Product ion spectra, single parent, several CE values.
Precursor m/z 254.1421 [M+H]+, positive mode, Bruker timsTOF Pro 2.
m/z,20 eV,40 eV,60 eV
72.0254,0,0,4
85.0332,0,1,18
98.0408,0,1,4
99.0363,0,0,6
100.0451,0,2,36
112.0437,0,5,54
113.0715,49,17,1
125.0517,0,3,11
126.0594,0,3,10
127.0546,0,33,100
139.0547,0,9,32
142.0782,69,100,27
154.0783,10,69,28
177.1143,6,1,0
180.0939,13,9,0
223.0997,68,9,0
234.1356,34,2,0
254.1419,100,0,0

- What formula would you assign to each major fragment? 234.1356 C11H16N5O+; 223.0997 C10H12FN4O+; 180.0939 C9H11FN3+; 154.0783 C7H9FN3+; 142.0782 C6H9FN3+; 125.0517 C6H6FN2+; 113.0715 C5H9N2O+; 112.0437 C5H5FN2+
- Which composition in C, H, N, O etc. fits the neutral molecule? C11H16FN5O
- What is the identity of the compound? 1-[1-(6-ethyl-5-fluoropyrimidin-4-yl)azetidin-3-yl]-3-methylurea
- Write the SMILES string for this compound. C1C(NC(=O)NC)CN1c1ncnc(CC)c1F
